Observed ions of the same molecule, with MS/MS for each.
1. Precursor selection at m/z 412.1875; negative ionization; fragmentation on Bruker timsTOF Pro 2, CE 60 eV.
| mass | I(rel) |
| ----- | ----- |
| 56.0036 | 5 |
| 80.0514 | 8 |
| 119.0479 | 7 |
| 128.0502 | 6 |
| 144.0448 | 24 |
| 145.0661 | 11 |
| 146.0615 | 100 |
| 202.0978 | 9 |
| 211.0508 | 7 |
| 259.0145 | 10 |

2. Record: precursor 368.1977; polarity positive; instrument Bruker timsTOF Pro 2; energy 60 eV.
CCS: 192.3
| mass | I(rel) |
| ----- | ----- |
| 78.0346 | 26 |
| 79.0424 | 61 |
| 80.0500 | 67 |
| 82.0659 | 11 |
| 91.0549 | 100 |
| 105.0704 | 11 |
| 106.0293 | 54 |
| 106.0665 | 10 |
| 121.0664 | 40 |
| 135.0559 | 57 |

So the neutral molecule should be 367.1893 from 412.1875 as [M+HCOO]-; 367.1904 from 368.1977 as [M+H]+.
What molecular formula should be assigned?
C21H25N3O3
What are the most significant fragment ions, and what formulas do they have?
from the [M+HCOO]- precursor, 202.0978 C11H12N3O-; 146.0615 C9H8NO-; 145.0661 C10H9O-; 144.0448 C9H6NO-; 80.0514 C5H6N-
Candidate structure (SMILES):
COc1ccccc1CCC(=O)NC1CCN(C(=O)c2ccncc2)CC1
